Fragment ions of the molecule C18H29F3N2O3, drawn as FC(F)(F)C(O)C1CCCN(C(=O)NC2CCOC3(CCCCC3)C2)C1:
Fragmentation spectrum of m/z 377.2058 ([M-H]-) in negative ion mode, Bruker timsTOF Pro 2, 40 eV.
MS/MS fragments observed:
- over 30%: 211.147 83.051 [C5H7O-]
- 5 to 30%: 237.162 112.076 [C6H10NO-]
- up to 5%: 223.146 182.081 68.996 [CF3-]
Collision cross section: 186.8
